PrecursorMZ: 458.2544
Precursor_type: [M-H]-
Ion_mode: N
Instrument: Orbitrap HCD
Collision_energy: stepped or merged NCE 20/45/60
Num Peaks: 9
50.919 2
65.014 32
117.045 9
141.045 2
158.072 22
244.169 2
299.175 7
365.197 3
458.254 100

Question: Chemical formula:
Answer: C27H33N5O2
Question: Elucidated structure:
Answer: Nc1c(C(=O)NCc2ccc(C(=O)NCCCC3CCCCC3)cc2)cnn1-c1ccccc1
